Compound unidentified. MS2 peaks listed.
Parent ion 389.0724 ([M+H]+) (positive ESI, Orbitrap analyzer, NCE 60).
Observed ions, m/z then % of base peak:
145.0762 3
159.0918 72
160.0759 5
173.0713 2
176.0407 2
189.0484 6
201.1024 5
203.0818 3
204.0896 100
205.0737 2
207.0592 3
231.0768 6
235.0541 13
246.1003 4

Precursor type [M+H]+; M(neutral) = 389.0724 - 1.0073 = 388.0651 Da.
Of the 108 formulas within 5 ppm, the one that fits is C19H17ClN2O3S (+0.7 ppm, RDBE 12).
Interpretation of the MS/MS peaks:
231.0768 C12H11N2O3+, loss of C7H7ClS
204.0896 C11H12N2O2+, loss of C8H6ClOS
201.1024 C12H13N2O+, loss of C7H5ClO2S
189.0484 C10H9N2S+, loss of C9H9ClO3
159.0918 C10H11N2+, loss of C9H7ClO3S
Output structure S(c1ccc(Cl)cc1)c1c(C)n(CC(=O)O)c2cccc(NC(C)=O)c12, formula C19H17ClN2O3S.
